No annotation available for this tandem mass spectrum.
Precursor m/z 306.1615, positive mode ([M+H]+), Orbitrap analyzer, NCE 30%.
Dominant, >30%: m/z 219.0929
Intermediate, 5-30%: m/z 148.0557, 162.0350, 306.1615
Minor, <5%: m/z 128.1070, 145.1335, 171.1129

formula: C16H20FN3O2
name: 5-fluoro-N-(3-morpholin-4-ylpropyl)-1H-indole-2-carboxamide
smiles: O=C(NCCCN1CCOCC1)c1cc2cc(F)ccc2[nH]1
